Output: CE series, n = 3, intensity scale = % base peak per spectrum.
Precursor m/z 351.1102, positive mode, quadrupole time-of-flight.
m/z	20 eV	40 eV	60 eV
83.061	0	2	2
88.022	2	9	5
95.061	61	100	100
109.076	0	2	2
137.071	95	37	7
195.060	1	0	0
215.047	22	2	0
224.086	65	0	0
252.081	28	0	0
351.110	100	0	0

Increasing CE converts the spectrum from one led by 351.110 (C13H18F3N4O2S+) to one led by 95.061 (C5H7N2+).
- Precursor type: [M+H]+
- Which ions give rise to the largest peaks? 252.081 C11H14N3O2S+, 215.047 C6H10F3N2OS+, 137.071 C7H9N2O+, 95.061 C5H7N2+
- Deduce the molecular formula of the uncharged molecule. C13H17F3N4O2S
- Tentative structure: Cn1cc(CCC(=O)N2CSCC2C(=O)NCC(F)(F)F)cn1
